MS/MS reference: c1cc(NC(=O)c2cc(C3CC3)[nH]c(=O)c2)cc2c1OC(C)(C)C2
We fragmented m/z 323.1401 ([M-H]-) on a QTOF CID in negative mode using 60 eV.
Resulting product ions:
106.066   0.91 [C7H8N-] | 108.047   0.22 [C6H6NO-] | 132.045   0.47 [C8H6NO-] | 133.053   0.11 [C8H7NO-] | 133.067   0.08 [C9H9O-] | 134.025   0.46 [C7H4NO2-] | 134.061   1.00 [C8H8NO-] | 188.071   0.32 [C11H10NO2-]
